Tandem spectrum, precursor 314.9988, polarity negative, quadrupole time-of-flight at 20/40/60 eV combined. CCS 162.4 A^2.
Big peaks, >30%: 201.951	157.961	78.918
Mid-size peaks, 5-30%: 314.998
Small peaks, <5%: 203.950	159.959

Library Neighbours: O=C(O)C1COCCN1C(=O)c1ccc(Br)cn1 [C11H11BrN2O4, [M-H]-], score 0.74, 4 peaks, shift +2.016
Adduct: [M-H]-
Neutral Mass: 316.0059
Formula: C11H13BrN2O4
Fragments: 157.961 C5H5BrN-; 78.918 Br-
Smiles: Cn1cc(Br)cc1C(=O)N1CCOCC1C(=O)O
